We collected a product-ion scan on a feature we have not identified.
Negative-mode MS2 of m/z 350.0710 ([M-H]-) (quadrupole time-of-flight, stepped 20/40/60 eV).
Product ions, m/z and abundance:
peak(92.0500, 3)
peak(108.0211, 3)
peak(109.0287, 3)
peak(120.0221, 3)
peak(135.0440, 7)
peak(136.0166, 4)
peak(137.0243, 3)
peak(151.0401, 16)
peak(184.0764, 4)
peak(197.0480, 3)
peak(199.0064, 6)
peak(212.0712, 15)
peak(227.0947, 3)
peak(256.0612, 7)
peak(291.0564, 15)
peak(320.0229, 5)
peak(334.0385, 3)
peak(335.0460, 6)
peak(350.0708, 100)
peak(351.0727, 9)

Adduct [M-H]- -> M = 350.0710 + 1.0073 = 351.0783 Da
Only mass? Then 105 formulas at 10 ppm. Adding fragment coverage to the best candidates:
C15H15FN3O4P -0.4 ppm, 93%
C16H15ClFN3O3 -0.9 ppm, 93%
C16H17NO6S +1.8 ppm, 93%
C19H14ClN3O2 +2.3 ppm, 93%
C18H14N3O3P +2.8 ppm, 93%
Coverage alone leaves C16H17NO6S and C19H14ClN3O2 tied. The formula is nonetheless C16H17NO6S (+1.8 ppm, RDBE 9).
Peak-by-peak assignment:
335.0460 C15H13NO6S-, loss of a methyl radical (CH3)
334.0385 C15H12NO6S-, loss of CH4
320.0229 C14H10NO6S-, loss of C2H6
291.0564 C14H13NO4S-, loss of C2H3O2
199.0064 C8H7O4S-, loss of C8H9NO2
135.0440 C8H7O2-, loss of C8H9NO4S
So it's COc1cc(C)c(S(=O)(=O)Nc2ccc(C(=O)O)cc2)cc1OC, which fits C16H17NO6S.
